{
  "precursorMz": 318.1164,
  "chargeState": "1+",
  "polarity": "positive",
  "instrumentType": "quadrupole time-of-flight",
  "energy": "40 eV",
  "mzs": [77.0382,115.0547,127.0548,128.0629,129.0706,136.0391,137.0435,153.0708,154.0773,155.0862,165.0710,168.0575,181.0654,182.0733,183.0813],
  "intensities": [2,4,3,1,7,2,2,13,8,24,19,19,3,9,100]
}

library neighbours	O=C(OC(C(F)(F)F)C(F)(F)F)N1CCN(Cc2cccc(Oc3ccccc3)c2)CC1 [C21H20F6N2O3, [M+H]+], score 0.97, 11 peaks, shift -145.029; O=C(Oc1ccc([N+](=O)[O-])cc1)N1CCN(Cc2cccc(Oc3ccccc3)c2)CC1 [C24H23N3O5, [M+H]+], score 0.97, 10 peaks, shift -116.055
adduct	[M+H]+
candidate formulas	C17H19NO3S (+1.8 ppm), C11H20N5O2PS (+5.0 ppm), C9H16ClN9O2 (-7.6 ppm), C8H18F2N5O4P (+8.4 ppm), C10H20FNO9 (-9.7 ppm); 49 CHNOPSFCl formulas within 10 ppm
formula	C17H19NO3S
rdbe	9
smiles	O=S1(=O)CCC(NCc2cccc(Oc3ccccc3)c2)C1
